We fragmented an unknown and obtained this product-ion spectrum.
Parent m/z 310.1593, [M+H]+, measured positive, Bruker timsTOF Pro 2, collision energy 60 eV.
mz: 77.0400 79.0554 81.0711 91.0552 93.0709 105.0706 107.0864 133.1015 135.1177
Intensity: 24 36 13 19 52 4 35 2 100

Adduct [M+H]+ -> M = 310.1593 - 1.0073 = 309.1520 Da
Taking C15H23N3O2S from the 25 candidates at 10 ppm (+3.0 ppm error, RDBE 6).
Here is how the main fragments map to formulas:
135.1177 C10H15+, loss of C5H9N3O2S
107.0864 C8H11+, loss of C7H13N3O2S
93.0709 C7H9+, loss of C8H15N3O2S
81.0711 C6H9+, loss of C9H15N3O2S
79.0554 C6H7+, loss of C9H17N3O2S
Suggested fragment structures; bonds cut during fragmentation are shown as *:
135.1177 *C12CC3CC(CC(C3)C1)C2
Annotation: Cc1nc(S(=O)(=O)NC23CC4CC(CC(C4)C2)C3)cn1C, C15H23N3O2S
